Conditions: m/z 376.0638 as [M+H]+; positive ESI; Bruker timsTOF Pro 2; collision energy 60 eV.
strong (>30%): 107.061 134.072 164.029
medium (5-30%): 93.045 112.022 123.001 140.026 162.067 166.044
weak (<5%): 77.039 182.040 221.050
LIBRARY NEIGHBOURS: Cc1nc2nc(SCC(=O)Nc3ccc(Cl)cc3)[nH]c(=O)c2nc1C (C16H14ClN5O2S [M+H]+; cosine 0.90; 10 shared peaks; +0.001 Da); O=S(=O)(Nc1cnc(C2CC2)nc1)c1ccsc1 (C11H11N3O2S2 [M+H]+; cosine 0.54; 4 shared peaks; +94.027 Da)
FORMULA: C16H14ClN5O2S
FRAGMENTS: 221.050 C9H9N4OS+, 140.026 C7H7ClN+, 77.039 C6H5+
DIAGNOSTIC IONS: 77.039 = phenyl
SMILES: Cc1nc2nc(SCC(=O)Nc3cccc(Cl)c3)[nH]c(=O)c2nc1C
